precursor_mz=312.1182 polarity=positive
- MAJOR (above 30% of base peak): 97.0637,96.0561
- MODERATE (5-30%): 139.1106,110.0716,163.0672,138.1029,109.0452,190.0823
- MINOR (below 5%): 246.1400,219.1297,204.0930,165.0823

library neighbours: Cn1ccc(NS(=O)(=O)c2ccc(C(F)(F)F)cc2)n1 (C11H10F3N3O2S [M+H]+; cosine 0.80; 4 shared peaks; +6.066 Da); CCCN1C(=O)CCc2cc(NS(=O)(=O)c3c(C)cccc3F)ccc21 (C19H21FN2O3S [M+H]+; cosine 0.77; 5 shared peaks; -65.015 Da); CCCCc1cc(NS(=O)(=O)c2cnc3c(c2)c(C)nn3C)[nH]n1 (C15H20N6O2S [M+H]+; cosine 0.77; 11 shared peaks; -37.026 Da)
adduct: [M+H]+
formula: C14H18FN3O2S
fragments: 138.1029 C7H12N3+, 110.0716 C5H8N3+, 96.0561 C4H6N3+
diagnostic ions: 109.0452 = fluorobenzyl
smiles: CCCCc1cc(NS(=O)(=O)c2cc(C)cc(F)c2)[nH]n1
instrument: Bruker timsTOF Pro 2
collision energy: 40 eV
ccs: 178.2
